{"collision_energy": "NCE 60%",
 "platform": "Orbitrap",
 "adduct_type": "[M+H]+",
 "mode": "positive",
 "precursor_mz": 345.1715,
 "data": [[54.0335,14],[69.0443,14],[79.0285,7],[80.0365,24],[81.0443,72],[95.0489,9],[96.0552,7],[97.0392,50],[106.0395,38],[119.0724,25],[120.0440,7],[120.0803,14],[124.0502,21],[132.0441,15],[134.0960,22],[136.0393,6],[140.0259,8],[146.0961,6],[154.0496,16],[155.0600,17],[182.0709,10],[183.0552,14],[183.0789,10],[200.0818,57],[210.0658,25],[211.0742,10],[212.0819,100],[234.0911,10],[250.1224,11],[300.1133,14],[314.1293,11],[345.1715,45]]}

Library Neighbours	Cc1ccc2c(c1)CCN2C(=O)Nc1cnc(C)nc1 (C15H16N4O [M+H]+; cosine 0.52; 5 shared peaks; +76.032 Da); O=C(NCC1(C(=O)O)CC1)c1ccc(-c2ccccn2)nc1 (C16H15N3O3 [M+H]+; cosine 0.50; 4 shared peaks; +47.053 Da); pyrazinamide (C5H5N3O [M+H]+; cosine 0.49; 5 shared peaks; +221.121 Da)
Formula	C21H20N4O
Precursor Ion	C21H21N4O+
Fragments	212.0819 C12H10N3O+, 210.0658 C12H8N3O+, 134.0960 C9H12N+, 120.0803 C8H10N+, 119.0724 C8H9N+
Smiles	CCc1cccc(C)c1Nc1c(-c2ccccc2O)nc2cnccn12
